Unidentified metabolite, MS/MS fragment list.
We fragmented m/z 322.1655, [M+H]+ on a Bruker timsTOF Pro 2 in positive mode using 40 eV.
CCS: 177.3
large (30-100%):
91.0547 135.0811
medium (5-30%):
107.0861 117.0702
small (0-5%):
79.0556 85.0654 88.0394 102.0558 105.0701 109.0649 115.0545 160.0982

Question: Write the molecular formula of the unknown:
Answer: C17H23NO5
Question: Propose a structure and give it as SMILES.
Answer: Cc1cccc(OC(C)C(=O)N(CC(=O)O)C2CCOCC2)c1
Question: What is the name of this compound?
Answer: 2-[2-(3-methylphenoxy)-N-(oxan-4-yl)propanamido]acetic acid
